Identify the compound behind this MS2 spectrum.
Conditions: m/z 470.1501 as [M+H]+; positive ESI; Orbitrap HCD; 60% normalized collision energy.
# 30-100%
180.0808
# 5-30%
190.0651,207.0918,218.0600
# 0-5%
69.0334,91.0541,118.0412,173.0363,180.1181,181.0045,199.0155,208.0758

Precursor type [M+H]+; M(neutral) = 470.1501 - 1.0073 = 469.1428 Da.
Accurate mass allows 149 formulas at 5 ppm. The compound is C22H20F5N3O3 (+0.7 ppm, 12 rings plus double bonds).
The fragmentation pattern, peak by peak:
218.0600 C15H8NO+, loss of C7H13F5N2O2
207.0918 C14H11N2+, loss of C8H10F5NO3
190.0651 C14H8N+, loss of C8H13F5N2O3
180.0808 C13H10N+, loss of C9H11F5N2O3
The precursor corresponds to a C22H20F5N3O3 species with structure CC(C)(C(=O)NCC(F)(F)C(F)(F)F)C(=O)NC1C(=O)Nc2ccccc2-c2ccccc21.
